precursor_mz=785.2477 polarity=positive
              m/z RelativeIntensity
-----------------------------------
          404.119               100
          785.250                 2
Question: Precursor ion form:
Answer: [2M+Na]+
Question: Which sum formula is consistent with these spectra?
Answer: C21H17F2N3O2
Question: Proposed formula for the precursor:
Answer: C42H34F4N6NaO4+
Question: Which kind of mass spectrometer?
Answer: Bruker timsTOF Pro 2
Question: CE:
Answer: 20/40/60 eV combined
Question: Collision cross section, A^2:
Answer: 284.5
